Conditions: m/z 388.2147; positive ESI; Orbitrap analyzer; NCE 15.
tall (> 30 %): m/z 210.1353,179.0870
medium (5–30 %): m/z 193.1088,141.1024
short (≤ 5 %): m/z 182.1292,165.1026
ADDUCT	[M+H]+
FORMULA	C20H26FN5O2
SMILES	CC1(C)CC(NC(=O)N2CCC(Cn3ccnn3)CC2)c2ccc(F)cc2O1
